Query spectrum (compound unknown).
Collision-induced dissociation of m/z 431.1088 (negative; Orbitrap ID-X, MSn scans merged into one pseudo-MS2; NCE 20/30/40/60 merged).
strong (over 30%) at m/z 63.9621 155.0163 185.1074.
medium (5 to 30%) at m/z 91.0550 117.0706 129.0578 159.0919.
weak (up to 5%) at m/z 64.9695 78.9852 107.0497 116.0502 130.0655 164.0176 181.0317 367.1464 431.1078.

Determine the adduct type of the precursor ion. [M-H]-. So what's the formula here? C21H24N2O4S2. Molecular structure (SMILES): Cc1ccc(S(=O)(=O)C2CS(=O)(=O)CC2NCCc2c[nH]c3ccccc23)cc1.
